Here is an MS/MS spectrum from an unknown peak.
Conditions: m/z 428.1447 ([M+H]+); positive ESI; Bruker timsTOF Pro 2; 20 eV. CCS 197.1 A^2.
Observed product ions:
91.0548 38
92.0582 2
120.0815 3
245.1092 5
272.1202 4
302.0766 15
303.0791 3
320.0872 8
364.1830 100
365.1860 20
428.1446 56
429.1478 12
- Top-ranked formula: C22H22FN3O3S
- What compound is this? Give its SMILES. O=S(=O)(Cc1ccccc1)N1CCC2(CC1)CC2c1nnc(-c2cccc(F)c2)o1
